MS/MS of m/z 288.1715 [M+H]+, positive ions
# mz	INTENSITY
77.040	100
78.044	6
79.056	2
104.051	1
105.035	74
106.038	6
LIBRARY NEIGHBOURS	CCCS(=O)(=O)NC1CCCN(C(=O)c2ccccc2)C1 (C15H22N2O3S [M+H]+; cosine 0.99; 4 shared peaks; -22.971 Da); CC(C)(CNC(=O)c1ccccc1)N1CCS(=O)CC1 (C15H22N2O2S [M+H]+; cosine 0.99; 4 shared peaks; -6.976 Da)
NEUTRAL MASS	287.1634
CANDIDATE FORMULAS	C11H24F3N3S (-0.3 ppm), C13H22FN3O3 (-1.0 ppm), C16H21N3O2 (+2.9 ppm); 15 CHNOPSFCl formulas within 10 ppm
FORMULA	C16H21N3O2
FRAGMENTS	105.035 C7H5O+, 77.040 C6H5+
DIAGNOSTIC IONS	105.035 = benzoyl, 77.040 = phenyl
GROUPS	amide, urea, benzene ring, piperidine
SMILES	O=C(NC1CCN(C(=O)NC2CC2)CC1)c1ccccc1
INSTRUMENT	Bruker timsTOF Pro 2
COLLISION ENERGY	60 eV
CCS	169.5
